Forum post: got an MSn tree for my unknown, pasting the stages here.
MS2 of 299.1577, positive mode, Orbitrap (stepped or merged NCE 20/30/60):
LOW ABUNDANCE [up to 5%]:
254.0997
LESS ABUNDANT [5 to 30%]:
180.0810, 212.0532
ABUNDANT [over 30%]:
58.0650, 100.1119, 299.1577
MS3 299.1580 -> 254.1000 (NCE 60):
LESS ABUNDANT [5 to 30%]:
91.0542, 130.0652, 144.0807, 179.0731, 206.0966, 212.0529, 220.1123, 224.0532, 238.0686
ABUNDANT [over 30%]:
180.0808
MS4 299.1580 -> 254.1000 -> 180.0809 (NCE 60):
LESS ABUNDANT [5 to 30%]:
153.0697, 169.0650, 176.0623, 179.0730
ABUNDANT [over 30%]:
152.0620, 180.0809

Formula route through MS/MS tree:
C18H23N2S+ -(C2H7N)-> C16H16NS+ -(C3H6S)-> C13H10N+
Identify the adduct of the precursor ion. [M+H]+. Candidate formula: C18H22N2S. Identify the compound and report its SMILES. C(C)(CN(C)C)CN1c2ccccc2Sc2ccccc21. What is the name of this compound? trimeprazine.
